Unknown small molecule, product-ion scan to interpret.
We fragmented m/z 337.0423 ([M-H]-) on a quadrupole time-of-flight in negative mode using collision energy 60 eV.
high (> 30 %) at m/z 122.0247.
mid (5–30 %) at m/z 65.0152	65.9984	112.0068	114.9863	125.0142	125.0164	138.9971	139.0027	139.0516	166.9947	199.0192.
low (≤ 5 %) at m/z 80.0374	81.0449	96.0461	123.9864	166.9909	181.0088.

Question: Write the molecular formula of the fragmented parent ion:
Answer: C15H14ClN2O3S-
Question: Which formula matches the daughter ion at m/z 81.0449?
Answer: C4H5N2-
Question: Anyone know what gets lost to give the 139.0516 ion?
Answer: C9H7ClOS
Question: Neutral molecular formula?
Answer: C15H15ClN2O3S
Question: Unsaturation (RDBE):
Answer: 9
Question: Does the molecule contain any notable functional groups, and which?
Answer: ester; methoxy; thioether; benzene ring; pyrimidine; aryl chloride
Question: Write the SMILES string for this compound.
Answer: c1cccc(CCSc2nc(=O)[nH]c(C)c2C(=O)OC)c1Cl
